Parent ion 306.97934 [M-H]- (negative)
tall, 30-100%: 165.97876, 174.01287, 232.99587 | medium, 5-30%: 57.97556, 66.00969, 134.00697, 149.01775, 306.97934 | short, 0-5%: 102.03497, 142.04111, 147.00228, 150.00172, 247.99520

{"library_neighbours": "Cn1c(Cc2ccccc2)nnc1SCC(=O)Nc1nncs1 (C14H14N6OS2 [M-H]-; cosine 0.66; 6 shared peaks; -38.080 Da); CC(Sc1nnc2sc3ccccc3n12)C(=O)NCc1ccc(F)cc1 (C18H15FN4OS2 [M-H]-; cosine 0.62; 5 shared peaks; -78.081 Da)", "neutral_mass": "307.9860", "formula": "C11H8N4OS3", "fragments": "165.97876 C7H4NS2-, 134.00697 C7H4NS-, 57.97556 CNS-", "smiles": "O=C(CSc1nc2ccccc2s1)Nc1nncs1", "instrument": "Orbitrap ID-X, MSn scans merged into one pseudo-MS2", "collision_energy": "NCE 20/30/40/60 merged"}
